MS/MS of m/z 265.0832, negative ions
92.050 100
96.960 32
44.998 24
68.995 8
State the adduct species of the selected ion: [M+HCOO]-
Formula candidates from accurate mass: C11H12N2O3 (+0.9 ppm), C9H14F2N2S (+1.9 ppm), C8H13FN2O4 (-4.3 ppm), C6H13ClN6O (+4.8 ppm)
Elemental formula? C11H12N2O3
Functional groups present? carboxylic acid, urea, benzene ring
Deduced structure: O=C(Nc1ccc(C(=O)O)cc1)NC1CC1
Instrument: Orbitrap ID-X
Which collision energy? NCE 60
